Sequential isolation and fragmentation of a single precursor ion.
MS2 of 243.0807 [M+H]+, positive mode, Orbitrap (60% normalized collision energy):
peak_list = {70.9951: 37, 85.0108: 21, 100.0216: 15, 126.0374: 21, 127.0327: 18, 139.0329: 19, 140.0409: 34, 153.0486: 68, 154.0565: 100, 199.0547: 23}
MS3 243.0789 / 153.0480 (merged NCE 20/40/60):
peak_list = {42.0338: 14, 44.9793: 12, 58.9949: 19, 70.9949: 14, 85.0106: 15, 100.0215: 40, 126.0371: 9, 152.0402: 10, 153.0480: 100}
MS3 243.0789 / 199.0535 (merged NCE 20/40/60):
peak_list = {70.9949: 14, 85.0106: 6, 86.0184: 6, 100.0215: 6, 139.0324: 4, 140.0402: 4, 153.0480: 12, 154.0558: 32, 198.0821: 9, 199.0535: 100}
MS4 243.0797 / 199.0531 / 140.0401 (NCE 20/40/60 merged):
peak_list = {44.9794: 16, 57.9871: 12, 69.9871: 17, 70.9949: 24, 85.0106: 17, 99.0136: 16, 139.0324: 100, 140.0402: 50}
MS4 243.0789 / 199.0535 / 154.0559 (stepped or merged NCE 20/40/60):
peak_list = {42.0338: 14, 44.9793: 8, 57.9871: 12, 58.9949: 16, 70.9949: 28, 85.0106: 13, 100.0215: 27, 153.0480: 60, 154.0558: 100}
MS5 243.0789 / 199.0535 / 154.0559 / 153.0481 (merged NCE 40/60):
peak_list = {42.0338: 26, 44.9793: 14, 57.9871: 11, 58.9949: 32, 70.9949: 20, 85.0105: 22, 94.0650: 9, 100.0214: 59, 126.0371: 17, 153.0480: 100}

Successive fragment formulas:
C10H15N2O3S+, minus C3H6O3 gives C7H9N2S+
C10H15N2O3S+, minus C2H4O gives C8H11N2O2S+, minus C2H3O2 gives C6H8N2S+
C10H15N2O3S+, minus C2H4O gives C8H11N2O2S+, minus CHO2 gives C7H10N2S+, minus H gives C7H9N2S+
1. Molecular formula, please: C10H14N2O3S
2. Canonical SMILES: n1c(N2CCOCC2)sc(CC(=O)O)c1C
